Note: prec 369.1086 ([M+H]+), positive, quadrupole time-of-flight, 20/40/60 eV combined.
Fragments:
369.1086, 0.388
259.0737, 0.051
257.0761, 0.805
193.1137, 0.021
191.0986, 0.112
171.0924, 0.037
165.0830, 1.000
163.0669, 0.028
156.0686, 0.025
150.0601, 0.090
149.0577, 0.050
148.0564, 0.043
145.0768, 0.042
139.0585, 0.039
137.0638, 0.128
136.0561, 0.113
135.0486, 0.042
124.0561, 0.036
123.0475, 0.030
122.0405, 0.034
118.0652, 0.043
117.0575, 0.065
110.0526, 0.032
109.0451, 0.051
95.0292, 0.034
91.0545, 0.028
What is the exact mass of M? 368.1006
What's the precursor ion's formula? C17H19F2N2O3S+
Which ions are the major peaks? 136.0561 C8H7FN+; 124.0561 C7H7FN+; 122.0405 C7H5FN+; 118.0652 C8H8N+; 117.0575 C8H7N+; 110.0526 C7H7F+; 109.0451 C7H6F+; 95.0292 C6H4F+
m/z 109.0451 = C7H6F+
How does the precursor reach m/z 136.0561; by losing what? C9H12FNO3S
What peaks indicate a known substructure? 109.0451 = fluorobenzyl
Elemental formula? C17H18F2N2O3S
Unsaturation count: 9
Present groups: aniline nitrogen, sulfonamide, benzene ring, aryl fluoride
Can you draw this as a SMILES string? O=S1(=O)CCCN1c1ccc(F)c(NCCOc2ccc(F)cc2)c1
